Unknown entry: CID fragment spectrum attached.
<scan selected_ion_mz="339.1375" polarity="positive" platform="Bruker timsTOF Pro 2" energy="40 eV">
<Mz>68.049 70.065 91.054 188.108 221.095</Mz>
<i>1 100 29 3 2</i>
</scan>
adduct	[M+H]+
formula	C16H22N2O4S
smiles	CS(=O)(=O)CCNC(=O)C1CCCN1C(=O)Cc1ccccc1
